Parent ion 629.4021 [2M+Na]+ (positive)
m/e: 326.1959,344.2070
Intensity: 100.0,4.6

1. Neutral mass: 303.2059
2. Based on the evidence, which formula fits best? C16H25N5O
3. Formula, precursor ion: C32H50N10NaO2+
4. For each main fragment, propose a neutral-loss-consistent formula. 326.1959 C16H25N5NaO+
5. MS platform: Bruker timsTOF Pro 2
6. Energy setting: 20 eV
7. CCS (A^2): 273.4
